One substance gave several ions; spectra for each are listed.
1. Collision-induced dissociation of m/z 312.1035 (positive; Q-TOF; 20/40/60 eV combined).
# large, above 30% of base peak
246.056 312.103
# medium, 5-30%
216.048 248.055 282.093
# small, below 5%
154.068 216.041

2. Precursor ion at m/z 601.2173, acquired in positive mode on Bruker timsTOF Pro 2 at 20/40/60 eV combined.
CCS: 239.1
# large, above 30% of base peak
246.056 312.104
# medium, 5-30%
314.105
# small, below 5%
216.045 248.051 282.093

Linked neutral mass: 289.1143 from 312.1035 as [M+Na]+, 289.1140 from 601.2173 as [2M+Na]+
What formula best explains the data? C16H19NO2S. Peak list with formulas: from the [M+Na]+ precursor, 282.093 C15H17NNaOS+, 246.056 C11H13NNaO2S+, 216.048 C12H10NOS+. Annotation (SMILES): O=C(NCC1OCCc2sccc21)C1CC2C=CC1C2.
